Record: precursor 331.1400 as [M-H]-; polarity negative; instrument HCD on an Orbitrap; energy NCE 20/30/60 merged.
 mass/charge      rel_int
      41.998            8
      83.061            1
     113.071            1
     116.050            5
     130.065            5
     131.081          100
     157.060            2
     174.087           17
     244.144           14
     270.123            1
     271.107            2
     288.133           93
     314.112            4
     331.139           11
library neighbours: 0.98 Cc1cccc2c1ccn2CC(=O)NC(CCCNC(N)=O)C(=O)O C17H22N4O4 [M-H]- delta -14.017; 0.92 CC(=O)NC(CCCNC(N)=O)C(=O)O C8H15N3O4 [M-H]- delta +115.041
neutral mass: 332.1485
candidate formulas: C15H24O8 (+0.5 ppm), C16H23ClF2N2O (+1.7 ppm), C14H22F2N4OS (-2.9 ppm), C16H20N4O4 (-3.5 ppm), C14H19F3N4O2 (+3.8 ppm); 25 CHNOPSFCl formulas within 5 ppm
formula: C16H20N4O4
fragments: 314.112 C16H16N3O4-, 288.133 C15H18N3O3-, 244.144 C14H18N3O-, 174.087 C6H12N3O3-, 131.081 C5H11N2O2-, 130.065 C9H8N-, 116.050 C8H6N-, 41.998 CNO-
diagnostic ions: 41.998 = cyanate
class: Amino acids, peptides, and analogues
name: EiM08-11096
smiles: NC(=O)NCCCC(NC(=O)Cn1ccc2ccccc21)C(=O)O
